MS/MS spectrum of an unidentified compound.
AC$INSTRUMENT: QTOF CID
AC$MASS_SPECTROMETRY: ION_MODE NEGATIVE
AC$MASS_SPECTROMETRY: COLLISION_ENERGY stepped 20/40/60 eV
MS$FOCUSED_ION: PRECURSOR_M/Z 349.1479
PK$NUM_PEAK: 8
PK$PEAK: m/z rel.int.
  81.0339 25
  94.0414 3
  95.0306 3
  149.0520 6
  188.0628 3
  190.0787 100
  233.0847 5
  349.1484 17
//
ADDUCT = [M-H]-
NEUTRAL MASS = 350.1543
FORMULA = C20H19FN4O
SMILES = O=C(Nc1ccnn1Cc1ccc(F)cc1)NC1Cc2ccccc2C1
